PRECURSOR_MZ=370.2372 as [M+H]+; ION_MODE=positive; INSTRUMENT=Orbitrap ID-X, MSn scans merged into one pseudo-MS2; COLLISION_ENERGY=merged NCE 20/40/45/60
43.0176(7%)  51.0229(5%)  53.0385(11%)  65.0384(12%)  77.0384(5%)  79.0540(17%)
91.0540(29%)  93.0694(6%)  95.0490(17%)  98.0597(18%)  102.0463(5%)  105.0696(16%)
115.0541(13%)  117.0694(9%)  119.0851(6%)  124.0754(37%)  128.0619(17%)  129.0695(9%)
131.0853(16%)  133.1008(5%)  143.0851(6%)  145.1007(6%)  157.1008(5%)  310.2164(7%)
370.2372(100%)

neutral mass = 369.2304
formula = C23H31NO3
class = Steroids and steroid derivatives / Steroid esters
smiles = C#CC1(OC(C)=O)CCC2C3CCC4=CC(=NO)CCC4C3CCC21CC
name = Norgestimate
